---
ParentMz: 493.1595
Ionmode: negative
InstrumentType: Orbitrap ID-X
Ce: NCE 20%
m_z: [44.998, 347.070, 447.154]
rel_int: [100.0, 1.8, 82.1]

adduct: [M+HCOO]-
candidate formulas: C14H34ClN6O2PS2 (+0.5 ppm), C23H23F3N2O4 (+0.7 ppm), C13H24F4N8O3S (-3.4 ppm), C24H24F4N2S (+3.7 ppm), C17H32F3N2O2PS2 (+4.0 ppm); 124 CHNOPSFCl formulas within 5 ppm
formula: C23H23F3N2O4
precursor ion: C24H24F3N2O6-
fragments: 447.154 C23H22F3N2O4-; 44.998 CHO2-
groups: amide; benzene ring; piperidine; trifluoromethyl
smiles: CC1(C(=O)NCc2ccc3c(c2)OCO3)CCN(C(=O)c2ccccc2C(F)(F)F)CC1
name: N-[(2H-1,3-BENZODIOXOL-5-YL)METHYL]-4-METHYL-1-[2-(TRIFLUOROMETHYL)BENZOYL]PIPERIDINE-4-CARBOXAMIDE
